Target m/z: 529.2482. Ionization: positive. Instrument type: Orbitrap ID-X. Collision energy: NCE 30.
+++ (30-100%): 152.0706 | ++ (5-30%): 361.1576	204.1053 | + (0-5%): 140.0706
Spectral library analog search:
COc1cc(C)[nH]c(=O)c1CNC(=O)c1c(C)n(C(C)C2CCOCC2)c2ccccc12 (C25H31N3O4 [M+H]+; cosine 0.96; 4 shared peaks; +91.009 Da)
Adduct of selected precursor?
[M+H]+
Formula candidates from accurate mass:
C27H36N4O5S (+0.5 ppm), C23H41FO10S (+0.9 ppm), C20H33FN10O4S (+3.5 ppm), C20H38F5N2O6P (+4.1 ppm), C25H39ClFN4O3P (-4.4 ppm); 164 CHNOPSFCl formulas within 5 ppm
Chemical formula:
C27H36N4O5S
Q: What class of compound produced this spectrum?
Organoheterocyclic compounds > Indoles and derivatives > Indolecarboxylic acids and derivatives
Annotation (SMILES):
CCS(=O)(=O)N1CCC(C(C)n2c(C)c(C(=O)NCc3c(OC)cc(C)[nH]c3=O)c3ccccc32)CC1
